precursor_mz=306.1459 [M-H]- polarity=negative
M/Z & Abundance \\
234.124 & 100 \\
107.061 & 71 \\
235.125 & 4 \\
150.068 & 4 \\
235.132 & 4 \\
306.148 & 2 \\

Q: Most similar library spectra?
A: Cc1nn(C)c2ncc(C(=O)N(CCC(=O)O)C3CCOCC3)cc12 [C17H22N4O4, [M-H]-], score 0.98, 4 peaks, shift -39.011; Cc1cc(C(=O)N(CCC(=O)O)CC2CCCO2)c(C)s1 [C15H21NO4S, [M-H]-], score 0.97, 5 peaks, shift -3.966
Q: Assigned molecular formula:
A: C15H21N3O4
Q: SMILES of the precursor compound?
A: Cc1ncc(C(=O)N(CCC(=O)O)CC2CCCO2)c(C)n1
Q: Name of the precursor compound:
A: 3-[1-(2,4-dimethylpyrimidin-5-yl)-N-[(oxolan-2-yl)methyl]formamido]propanoic acid
Q: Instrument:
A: Bruker timsTOF Pro 2
Q: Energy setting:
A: 20/40/60 eV combined
Q: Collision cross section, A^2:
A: 184.7
